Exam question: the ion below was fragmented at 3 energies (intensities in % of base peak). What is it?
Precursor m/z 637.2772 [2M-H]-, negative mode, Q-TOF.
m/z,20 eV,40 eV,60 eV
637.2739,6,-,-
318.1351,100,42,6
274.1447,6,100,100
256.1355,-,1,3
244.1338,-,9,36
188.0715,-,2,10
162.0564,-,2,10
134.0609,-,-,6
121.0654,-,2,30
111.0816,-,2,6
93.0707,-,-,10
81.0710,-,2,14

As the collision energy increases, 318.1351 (C17H20NO5-) gives way to 274.1447 (C16H20NO3-) as the dominant ion.
- Determine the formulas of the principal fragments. 318.1351 C17H20NO5-, 274.1447 C16H20NO3-, 244.1338 C15H18NO2-, 121.0654 C8H9O-, 93.0707 C7H9-, 81.0710 C6H9-
- Which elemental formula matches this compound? C17H21NO5
- Write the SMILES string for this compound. c1cc(C(=O)O)c(OC)cc1CNC(=O)C1CC12CCOCC2
